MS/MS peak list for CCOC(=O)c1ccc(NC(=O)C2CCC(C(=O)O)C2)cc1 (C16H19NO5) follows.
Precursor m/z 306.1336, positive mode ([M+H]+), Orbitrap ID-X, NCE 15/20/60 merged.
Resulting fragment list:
ABUNDANT: 166.086,288.123
LESS ABUNDANT: 67.054,92.049,94.065,103.018,108.044,120.044,121.028,136.076,141.055,164.070,192.065,260.128,306.133
LOW ABUNDANCE: 69.070,95.049,138.055,164.034
